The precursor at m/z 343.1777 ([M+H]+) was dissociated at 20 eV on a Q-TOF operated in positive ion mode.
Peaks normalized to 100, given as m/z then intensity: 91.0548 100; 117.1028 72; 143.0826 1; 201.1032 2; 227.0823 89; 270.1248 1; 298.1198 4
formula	C18H22N4O3
smiles	CC(NC(=O)Nc1ccnc(OCc2ccccc2)c1)C(=O)N(C)C
